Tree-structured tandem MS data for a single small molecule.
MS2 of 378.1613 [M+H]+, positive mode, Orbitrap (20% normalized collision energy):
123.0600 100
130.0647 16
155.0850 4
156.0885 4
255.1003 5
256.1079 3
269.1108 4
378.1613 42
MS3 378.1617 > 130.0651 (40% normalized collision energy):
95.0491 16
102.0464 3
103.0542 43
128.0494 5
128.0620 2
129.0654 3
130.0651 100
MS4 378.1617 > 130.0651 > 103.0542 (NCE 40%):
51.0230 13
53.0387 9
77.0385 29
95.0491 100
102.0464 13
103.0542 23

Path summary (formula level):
C22H21FN3O2+ -(C13H13FN2O2)-> C9H8N+ -(CHN)-> C8H7+
Q: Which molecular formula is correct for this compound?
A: C22H20FN3O2
Q: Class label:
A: Organic acids and derivatives > Carboxylic acids and derivatives > Amino acids, peptides, and analogues
Q: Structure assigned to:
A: IM-12
Q: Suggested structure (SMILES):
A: Cc1[nH]c2ccccc2c1C1=C(NCCc2ccc(F)cc2)C(=O)N(C)C1=O
